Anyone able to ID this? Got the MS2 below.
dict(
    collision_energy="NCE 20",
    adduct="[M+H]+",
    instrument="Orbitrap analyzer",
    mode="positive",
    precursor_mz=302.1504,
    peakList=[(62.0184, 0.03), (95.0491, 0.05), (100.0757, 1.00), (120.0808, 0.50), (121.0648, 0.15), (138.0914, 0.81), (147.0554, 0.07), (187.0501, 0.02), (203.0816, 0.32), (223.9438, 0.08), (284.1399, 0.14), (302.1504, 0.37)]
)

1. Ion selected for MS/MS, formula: C16H20N3O3+
2. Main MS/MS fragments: 138.0914 C8H12NO+, 120.0808 C8H10N+, 100.0757 C5H10NO+
3. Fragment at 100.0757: C5H10NO+
4. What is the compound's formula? C16H19N3O3
5. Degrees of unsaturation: 9
6. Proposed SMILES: O=C(CC1NCCCC1O)Cn1cnc2ccccc2c1=O
7. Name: Febrifugine
